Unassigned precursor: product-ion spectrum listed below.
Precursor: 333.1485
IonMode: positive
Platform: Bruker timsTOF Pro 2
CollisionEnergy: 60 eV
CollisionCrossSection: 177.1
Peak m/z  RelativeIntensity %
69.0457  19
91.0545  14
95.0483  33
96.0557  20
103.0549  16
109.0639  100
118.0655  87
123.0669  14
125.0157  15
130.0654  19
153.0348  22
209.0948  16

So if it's [M+H]+, the molecule itself is 333.1485 - 1.0073 = 332.1412 Da.
The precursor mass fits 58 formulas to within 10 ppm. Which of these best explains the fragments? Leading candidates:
C15H20N6OS -2.1 ppm, 100%
C17H21ClN4O +2.5 ppm, 100%
C16H21N4O2P +3.0 ppm, 100%
Coverage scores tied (C17H21ClN4O, C15H20N6OS); formula set to C17H21ClN4O (+2.5 ppm, RDBE 9).
Observed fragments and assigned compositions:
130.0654 C9H8N+, loss of C8H14ClN3O
125.0157 C7H6Cl+, loss of C10H16N4O; chlorobenzyl
118.0655 C8H8N+, loss of C9H14ClN3O
109.0639 C7H9O+, loss of C10H13ClN4
103.0549 C8H7+, loss of C9H15ClN4O
96.0557 C4H6N3+, loss of C13H16ClNO
95.0483 C6H7O+, loss of C11H15ClN4
Substructures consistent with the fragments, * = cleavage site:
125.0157 *C(*)c1ccccc1Cl
96.0557 *c1nccc(N)n1
Compound: 2-{[2-(2-chlorophenyl)-5,5-dimethylmorpholin-4-yl]methyl}pyrimidin-4-amine. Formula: C17H21ClN4O. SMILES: c1ccc(Cl)c(C2CN(Cc3nccc(N)n3)C(C)(C)CO2)c1.
